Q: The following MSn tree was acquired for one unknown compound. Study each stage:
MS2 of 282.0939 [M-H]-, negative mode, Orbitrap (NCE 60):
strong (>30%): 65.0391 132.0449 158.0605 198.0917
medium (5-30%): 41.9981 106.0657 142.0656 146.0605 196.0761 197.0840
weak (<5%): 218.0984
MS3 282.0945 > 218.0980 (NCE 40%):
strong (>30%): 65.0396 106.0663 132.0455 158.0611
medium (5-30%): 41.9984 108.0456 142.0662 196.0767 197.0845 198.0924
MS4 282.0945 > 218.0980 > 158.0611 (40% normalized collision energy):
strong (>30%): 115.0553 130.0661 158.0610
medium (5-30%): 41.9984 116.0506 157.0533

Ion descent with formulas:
C14H14F2NO3- -(CHFO2)-> C13H13FNO- -(C3H5F)-> C10H8NO-
1. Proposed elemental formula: C14H15F2NO3
2. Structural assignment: CC(F)(F)C1(C(=O)Nc2cccc(CC(=O)O)c2)CC1
